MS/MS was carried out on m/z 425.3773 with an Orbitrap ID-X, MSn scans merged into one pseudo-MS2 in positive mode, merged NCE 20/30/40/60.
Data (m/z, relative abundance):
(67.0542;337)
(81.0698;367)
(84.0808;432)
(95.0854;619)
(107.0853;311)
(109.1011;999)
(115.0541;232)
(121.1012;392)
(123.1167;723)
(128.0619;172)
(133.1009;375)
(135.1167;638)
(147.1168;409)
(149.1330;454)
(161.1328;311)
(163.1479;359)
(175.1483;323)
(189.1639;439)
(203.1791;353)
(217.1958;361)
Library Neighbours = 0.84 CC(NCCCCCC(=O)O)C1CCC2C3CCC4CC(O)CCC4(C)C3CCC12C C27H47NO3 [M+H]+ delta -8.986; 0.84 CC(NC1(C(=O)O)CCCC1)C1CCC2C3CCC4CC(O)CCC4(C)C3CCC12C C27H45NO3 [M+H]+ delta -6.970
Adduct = [M+H-2H2O]+
Formula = C30H52O3
Fragments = 189.1639 C14H21+, 149.1330 C11H17+, 147.1168 C11H15+, 135.1167 C10H15+, 123.1167 C9H15+, 121.1012 C9H13+, 109.1011 C8H13+, 95.0854 C7H11+
Groups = alcohol; steroid-type tetracycle; prenyl
Name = Protopanaxadiol
Smiles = CC(C)=CCCC(C)(O)C1CCC2(C)C1C(O)CC1C3(C)CCC(O)C(C)(C)C3CCC12C
Reported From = Betula pendula, Betula platyphylla, Panax ginseng, Betula fruticosa, among others
